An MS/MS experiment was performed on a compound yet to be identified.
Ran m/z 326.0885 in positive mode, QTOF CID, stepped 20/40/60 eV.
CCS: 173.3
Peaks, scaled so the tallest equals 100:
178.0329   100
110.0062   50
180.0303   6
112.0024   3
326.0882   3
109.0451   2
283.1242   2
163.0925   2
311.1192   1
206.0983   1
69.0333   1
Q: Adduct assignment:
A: [M+H]+
Q: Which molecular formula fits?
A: C15H19NO3S2
Q: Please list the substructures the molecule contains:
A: thiophene
Q: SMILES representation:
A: Cc1oc(-c2ccsc2)nc1CS(=O)CC1CCCCO1
